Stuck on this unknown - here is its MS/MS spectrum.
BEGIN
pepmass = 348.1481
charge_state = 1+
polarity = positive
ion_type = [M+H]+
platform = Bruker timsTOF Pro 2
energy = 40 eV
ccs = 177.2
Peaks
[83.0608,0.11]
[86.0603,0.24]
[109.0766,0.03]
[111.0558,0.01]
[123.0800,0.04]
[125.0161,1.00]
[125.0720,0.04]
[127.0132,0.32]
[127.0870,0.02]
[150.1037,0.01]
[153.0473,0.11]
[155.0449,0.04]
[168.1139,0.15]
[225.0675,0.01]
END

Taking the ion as [M+H]+, the neutral mass is 348.1481 - 1.0073 = 347.1408 Da.
A 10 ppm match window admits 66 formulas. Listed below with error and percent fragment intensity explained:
C13H19F2N5O4 +0.9 ppm, 100%
C18H22ClN3O2 +2.2 ppm, 100%
C16H21N5O2S -2.2 ppm, 100%
C17H22N3O3P +2.7 ppm, 100%
C16H18FN5O3 +4.2 ppm, 100%
Explained-intensity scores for C18H22ClN3O2 and C13H19F2N5O4 are indistinguishable; the molecular formula is C18H22ClN3O2 (+2.2 ppm, RDBE 9).
Peak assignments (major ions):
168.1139 C8H14N3O+, loss of C10H9ClO
153.0473 C9H10Cl+, loss of C9H13N3O2
125.0161 C7H6Cl+, loss of C11H17N3O2; chlorobenzyl
86.0603 C4H8NO+, loss of C14H15ClN2O
83.0608 C4H7N2+, loss of C14H16ClNO2
Taken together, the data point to 3-(3-chlorophenyl)-2-methyl-1-[2-(1-methyl-1H-pyrazol-4-yl)morpholin-4-yl]propan-1-one (C18H22ClN3O2; CC(Cc1cccc(Cl)c1)C(=O)N1CCOC(c2cnn(C)c2)C1).
Exact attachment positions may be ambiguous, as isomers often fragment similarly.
